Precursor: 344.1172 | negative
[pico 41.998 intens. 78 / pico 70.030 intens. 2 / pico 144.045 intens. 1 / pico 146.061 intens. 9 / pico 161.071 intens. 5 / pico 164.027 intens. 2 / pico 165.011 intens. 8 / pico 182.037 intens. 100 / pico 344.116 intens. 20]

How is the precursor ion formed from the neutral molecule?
[M-H]-
What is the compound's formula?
C18H20ClN3O2
For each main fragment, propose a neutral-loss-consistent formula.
182.037 C9H9ClNO-, 146.061 C9H8NO-, 41.998 CNO-
Present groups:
amide; benzene ring; aryl chloride
Identify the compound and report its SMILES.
Cn1nc2c(cc1=O)CC(NC(=O)CCc1cccc(Cl)c1)CC2
Instrument:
Orbitrap ID-X, MSn scans merged into one pseudo-MS2
Energy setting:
merged NCE 20/30/40/60
